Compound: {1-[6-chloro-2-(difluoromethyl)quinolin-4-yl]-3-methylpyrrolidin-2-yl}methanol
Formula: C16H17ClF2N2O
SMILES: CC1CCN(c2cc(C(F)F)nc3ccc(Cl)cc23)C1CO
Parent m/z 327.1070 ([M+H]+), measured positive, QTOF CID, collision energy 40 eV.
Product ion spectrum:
81.071:5[C6H9+] 206.066:5[C11H8F2N2+] 209.028:26[C10H7ClFN2+] 221.028:21[C11H7ClFN2+] 227.032:12 228.028:8 229.034:52[C10H8ClF2N2+] 240.039:7[C12H9ClF2N+] 241.035:100[C11H8ClF2N2+] 253.035:4[C12H8ClF2N2+] 254.042:5 255.050:18[C12H10ClF2N2+] 268.058:35 276.083:8[C15H14ClFN2+] 281.066:6[C14H12ClF2N2+] 327.108:80[C16H18ClF2N2O+]
